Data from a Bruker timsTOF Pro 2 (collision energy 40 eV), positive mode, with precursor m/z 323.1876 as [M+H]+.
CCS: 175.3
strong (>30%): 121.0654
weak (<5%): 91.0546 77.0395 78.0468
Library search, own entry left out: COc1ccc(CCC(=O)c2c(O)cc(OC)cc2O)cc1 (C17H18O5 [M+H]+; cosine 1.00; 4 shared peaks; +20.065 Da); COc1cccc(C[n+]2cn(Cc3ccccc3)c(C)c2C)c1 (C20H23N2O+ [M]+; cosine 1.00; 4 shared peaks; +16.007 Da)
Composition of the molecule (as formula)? C19H22N4O
What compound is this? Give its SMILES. COc1ccc(CN2CCCN(c3cccc(C#N)n3)CC2)cc1
